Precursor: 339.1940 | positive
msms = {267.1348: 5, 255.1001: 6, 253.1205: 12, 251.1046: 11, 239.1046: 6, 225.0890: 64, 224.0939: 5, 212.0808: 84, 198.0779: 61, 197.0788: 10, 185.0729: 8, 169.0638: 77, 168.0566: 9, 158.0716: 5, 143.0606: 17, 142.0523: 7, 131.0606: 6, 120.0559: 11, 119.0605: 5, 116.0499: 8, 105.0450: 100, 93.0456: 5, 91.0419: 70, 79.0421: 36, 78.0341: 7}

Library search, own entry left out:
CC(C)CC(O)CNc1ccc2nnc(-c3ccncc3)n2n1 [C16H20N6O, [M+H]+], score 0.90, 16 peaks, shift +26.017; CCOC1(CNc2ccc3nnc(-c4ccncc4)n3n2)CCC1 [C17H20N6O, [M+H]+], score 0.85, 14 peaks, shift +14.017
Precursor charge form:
[M+H]+
Give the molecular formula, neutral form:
C18H22N6O
What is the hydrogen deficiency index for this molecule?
11
Structure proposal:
N(CC1CCCC(C)(C)O1)c1ccc2nnc(-c3ccncc3)n2n1
Which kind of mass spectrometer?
Bruker timsTOF Pro 2
CE:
60 eV
CCS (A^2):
191.7
